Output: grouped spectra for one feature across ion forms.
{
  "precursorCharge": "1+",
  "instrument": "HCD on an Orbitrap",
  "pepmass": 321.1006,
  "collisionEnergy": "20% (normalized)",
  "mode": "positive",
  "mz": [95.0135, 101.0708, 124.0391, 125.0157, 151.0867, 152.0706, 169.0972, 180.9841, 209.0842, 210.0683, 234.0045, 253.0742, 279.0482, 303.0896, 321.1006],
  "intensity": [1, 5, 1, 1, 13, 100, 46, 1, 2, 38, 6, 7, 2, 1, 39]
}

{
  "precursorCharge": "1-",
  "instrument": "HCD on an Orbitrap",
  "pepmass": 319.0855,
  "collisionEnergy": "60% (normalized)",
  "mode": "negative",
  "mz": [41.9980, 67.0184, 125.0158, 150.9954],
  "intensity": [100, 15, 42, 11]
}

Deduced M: 320.0933 from 321.1006 as [M+H]+; 320.0928 from 319.0855 as [M-H]-.
Molecular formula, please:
C16H17ClN2O3
Main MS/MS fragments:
from the [M+H]+ precursor, 253.0742 C12H14ClN2O2+; 210.0683 C11H13ClNO+; 169.0972 C8H13N2O2+; 152.0706 C8H10NO2+; 151.0867 C8H11N2O+
Inferred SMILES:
O=C(Cc1ccc(Cl)cc1)NCCCNC(=O)c1ccco1
Best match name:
N-(3-{[(4-chlorophenyl)acetyl]amino}propyl)furan-2-carboxamide
